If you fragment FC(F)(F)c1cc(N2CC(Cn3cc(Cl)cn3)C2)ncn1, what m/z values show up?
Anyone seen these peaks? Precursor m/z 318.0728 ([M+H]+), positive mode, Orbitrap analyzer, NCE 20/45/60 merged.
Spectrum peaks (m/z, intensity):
318.0724 (100), 176.0431 (57), 216.0744 (47), 155.0370 (15), 115.0056 (8), 174.0476 (6), 102.0148 (6)
